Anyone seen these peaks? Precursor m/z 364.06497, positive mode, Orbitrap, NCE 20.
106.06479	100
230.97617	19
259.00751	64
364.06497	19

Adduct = [M+H]+
Formula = C16H18BrN3O2
Precursor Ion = C16H19BrN3O2+
Groups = ester; pyridine; aryl bromide
Smiles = CCOC(=O)c1nc(N(C)CCc2ccccn2)ccc1Br
